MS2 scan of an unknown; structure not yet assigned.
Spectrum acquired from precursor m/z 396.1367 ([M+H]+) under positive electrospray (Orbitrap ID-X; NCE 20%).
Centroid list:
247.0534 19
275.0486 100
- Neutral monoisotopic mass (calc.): 395.1304
- Proposed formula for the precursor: C21H22N3O3S+
- Key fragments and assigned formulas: 275.0486 C13H11N2O3S+; 247.0534 C12H11N2O2S+
- Peak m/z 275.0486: C13H11N2O3S+
- m/z 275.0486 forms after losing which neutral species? C8H11N
- State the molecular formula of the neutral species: C21H21N3O3S
- Hydrogen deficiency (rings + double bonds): 13
- Functional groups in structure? amide, methoxy, thioether, benzene ring
- Give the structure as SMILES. COc1ccccc1-n1ccnc(SCC(=O)Nc2cc(C)ccc2C)c1=O
